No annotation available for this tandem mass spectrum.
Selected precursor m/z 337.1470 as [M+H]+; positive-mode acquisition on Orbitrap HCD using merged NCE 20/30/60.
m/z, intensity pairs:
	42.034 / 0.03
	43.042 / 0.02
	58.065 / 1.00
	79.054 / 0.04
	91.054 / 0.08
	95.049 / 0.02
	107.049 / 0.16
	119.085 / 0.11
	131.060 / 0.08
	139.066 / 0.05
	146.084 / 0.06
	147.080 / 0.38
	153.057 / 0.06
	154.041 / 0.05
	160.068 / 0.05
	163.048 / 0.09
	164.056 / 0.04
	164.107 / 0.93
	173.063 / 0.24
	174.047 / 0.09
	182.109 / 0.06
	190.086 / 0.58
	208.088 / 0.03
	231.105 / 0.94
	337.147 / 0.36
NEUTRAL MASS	336.1398
PRECURSOR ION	C16H19F2N4O2+
DIAGNOSTIC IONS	91.054 = benzyl/tropylium
FORMULA	C16H18F2N4O2
RDBE	9
SMILES	CC1COc2ccccc2CN1C(=O)Nc1ccn(CC(F)F)n1
